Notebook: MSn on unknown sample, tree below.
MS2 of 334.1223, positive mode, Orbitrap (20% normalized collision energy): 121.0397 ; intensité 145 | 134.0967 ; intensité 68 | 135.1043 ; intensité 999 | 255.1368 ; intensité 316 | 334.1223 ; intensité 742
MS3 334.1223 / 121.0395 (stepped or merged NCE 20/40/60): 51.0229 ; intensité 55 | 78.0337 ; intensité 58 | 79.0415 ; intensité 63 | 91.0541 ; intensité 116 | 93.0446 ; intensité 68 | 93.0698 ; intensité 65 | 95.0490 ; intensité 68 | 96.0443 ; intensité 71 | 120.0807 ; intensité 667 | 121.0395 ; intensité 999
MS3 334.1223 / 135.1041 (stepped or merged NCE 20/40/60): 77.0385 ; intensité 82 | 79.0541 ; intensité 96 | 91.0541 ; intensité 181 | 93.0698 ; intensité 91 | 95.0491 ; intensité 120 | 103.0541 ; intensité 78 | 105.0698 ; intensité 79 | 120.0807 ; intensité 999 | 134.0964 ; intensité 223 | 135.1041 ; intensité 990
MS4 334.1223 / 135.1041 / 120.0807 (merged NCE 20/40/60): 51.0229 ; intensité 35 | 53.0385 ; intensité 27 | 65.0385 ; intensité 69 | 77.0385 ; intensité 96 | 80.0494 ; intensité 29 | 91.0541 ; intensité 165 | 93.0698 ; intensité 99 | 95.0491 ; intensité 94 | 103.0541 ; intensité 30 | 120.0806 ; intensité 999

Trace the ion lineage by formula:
C16H20N3O3S+, minus C10H15NO2S gives C6H5N2O+
C16H20N3O3S+, minus C7H7N2O3S gives C9H13N+, minus CH3 gives C8H10N+
Adduct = [M+H]+
Formula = C16H19N3O3S
Smiles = c1ccncc1NC(=O)CN(c1cc(C)ccc1C)S(C)(=O)=O
